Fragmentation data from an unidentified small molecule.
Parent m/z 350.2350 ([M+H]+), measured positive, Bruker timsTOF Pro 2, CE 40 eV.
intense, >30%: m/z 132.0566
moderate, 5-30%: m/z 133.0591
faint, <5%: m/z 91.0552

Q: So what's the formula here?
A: C21H27N5
Q: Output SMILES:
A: CC1CN(Cc2ccccc2)CCC1N(C)Cc1cnc2cnccn12
